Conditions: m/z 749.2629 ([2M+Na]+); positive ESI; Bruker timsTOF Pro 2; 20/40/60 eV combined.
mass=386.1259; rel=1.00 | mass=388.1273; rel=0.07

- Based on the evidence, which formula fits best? C16H21N5O3S
